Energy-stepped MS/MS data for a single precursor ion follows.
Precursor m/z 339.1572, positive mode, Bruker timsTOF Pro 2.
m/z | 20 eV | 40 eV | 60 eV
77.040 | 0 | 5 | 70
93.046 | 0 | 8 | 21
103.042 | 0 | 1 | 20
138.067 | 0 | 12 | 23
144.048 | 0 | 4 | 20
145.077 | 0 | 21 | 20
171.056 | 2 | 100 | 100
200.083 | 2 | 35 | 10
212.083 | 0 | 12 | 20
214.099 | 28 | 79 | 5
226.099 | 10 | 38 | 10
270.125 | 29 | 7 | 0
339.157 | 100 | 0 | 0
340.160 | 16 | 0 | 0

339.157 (C17H19N6O2+) dominates at low energy and 171.056 (C10H7N2O+) at high energy.
1. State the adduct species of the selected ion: [M+H]+
2. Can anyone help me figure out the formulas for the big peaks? 270.125 C15H16N3O2+; 226.099 C13H12N3O+; 214.099 C12H12N3O+; 212.083 C12H10N3O+; 200.083 C11H10N3O+; 171.056 C10H7N2O+; 145.077 C9H9N2+; 138.067 C6H8N3O+
3. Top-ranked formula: C17H18N6O2
4. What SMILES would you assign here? c1ccc(Oc2ccnc(N3CCOC(Cn4ccnn4)C3)n2)cc1
